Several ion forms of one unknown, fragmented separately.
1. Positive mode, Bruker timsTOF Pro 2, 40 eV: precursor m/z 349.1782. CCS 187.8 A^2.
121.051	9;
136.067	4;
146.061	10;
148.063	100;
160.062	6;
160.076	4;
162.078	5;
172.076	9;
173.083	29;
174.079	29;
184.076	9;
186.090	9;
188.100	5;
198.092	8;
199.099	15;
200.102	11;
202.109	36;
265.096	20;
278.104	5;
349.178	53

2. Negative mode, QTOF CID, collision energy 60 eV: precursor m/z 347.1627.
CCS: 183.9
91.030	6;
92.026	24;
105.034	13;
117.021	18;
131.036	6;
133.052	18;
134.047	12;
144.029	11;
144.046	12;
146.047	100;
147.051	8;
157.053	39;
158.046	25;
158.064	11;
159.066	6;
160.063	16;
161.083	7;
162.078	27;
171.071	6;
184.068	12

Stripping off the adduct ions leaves 348.1709 from 349.1782 as [M+H]+; 348.1700 from 347.1627 as [M-H]-.
Q: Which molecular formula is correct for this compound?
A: C19H20N6O
Q: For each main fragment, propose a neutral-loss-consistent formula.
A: from the [M-H]- precursor, 158.064 C10H8NO-, 157.053 C8H5N4-, 146.047 C6H4N5-, 144.046 C9H6NO-, 117.021 C5HN4-
Q: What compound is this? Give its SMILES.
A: COc1ccc2[nH]cc(C3CCN(c4ncnc5[nH]ncc45)CC3)c2c1
